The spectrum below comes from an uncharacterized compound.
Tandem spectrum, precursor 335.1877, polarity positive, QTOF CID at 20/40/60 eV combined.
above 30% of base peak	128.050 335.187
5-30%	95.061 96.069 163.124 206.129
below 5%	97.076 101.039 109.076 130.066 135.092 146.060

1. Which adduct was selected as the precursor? [M+H]+
2. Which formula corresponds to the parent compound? C20H22N4O
3. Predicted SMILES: Cn1ccnc1CC1CCN(C(=O)c2ccc3ccccc3n2)CC1
